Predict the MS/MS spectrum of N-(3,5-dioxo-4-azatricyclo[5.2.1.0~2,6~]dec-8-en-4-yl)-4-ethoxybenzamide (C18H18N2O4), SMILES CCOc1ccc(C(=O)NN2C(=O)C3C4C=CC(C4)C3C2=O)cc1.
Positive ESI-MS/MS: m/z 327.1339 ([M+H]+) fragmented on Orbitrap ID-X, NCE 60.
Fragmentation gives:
  Peak m/z I(rel) (%)        Ion
--------------------------------
   65.0382          5      C5H5+
  111.0436          5
  121.0280        100    C7H5O2+
  149.0593         23    C9H9O2+
